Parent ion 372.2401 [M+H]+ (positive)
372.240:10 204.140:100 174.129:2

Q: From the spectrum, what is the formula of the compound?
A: C20H29N5O2
Q: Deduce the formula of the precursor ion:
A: C20H30N5O2+
Q: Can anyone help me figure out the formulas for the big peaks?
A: 204.140 C13H18NO+
Q: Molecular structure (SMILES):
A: OCC1CN(Cc2nnnn2CC2CCOCC2)CCC1c1ccccc1
Q: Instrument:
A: Bruker timsTOF Pro 2
Q: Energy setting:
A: 20 eV
Q: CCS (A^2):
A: 198.3
